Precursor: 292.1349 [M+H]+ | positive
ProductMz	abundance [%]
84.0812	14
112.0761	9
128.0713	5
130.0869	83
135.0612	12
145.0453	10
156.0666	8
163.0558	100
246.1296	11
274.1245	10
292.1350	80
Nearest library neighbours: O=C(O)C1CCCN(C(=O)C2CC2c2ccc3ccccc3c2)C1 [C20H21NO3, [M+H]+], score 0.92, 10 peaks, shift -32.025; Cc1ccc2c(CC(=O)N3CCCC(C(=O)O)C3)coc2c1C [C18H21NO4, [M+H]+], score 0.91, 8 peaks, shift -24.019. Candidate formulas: C11H21F4NOS (-1.3 ppm), C16H18FNO3 (+1.9 ppm), C13H19F2NO4 (-2.0 ppm); 22 CHNOPSFCl formulas within 10 ppm. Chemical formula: C16H18FNO3. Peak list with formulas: 274.1245 C16H17FNO2+, 246.1296 C15H17FNO+, 163.0558 C10H8FO+, 145.0453 C10H6F+, 135.0612 C9H8F+, 130.0869 C6H12NO2+, 112.0761 C6H10NO+, 84.0812 C5H10N+. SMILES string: CC1(C(=O)O)CCN(C(=O)C2CC2c2cccc(F)c2)C1. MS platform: Bruker timsTOF Pro 2. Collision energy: 20 eV. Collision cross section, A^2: 166.8.
